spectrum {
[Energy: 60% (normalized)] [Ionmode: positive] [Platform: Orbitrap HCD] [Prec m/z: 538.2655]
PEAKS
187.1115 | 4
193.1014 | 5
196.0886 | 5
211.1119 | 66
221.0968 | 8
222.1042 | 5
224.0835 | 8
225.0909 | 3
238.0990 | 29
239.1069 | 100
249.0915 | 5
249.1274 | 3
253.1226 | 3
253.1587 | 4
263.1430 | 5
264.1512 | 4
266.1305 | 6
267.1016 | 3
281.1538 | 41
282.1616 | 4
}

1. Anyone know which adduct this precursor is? [M+NH4]+
2. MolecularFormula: C27H36O10
3. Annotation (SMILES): COC(=O)C1(C)C(OC(C)=O)CC(OC(C)=O)C2(C)c3c(O)cc(C(C)C)cc3C(O)C(OC(C)=O)C12
